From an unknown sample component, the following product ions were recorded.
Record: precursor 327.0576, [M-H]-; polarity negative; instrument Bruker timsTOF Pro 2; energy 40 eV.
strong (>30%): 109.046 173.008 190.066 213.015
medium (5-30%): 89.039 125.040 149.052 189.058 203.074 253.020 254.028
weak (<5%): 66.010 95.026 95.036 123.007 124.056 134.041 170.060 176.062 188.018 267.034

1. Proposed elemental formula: C12H13FN4O4S
2. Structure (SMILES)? COC(=O)Cn1cnc(NS(=O)(=O)c2cc(C)cc(F)c2)n1
